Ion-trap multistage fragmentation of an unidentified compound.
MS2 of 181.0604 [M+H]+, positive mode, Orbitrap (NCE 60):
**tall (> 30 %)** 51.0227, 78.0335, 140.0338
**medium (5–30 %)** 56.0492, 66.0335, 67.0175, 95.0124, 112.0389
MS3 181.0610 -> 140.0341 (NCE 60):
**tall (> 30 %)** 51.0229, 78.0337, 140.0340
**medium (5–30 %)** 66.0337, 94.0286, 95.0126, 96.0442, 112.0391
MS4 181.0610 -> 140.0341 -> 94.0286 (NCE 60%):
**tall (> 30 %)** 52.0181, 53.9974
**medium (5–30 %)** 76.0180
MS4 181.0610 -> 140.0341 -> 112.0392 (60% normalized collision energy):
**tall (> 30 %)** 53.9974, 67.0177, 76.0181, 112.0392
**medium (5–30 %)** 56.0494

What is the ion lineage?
C8H9N2O3+ -(C2H3N)-> C6H6NO3+ -(CH2O2)-> C5H4NO+
C8H9N2O3+ -(C2H3N)-> C6H6NO3+ -(CO)-> C5H6NO2+
1. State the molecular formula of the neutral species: C8H8N2O3
2. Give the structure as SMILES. n1cc(C(=O)O)ccc1C(=O)NC
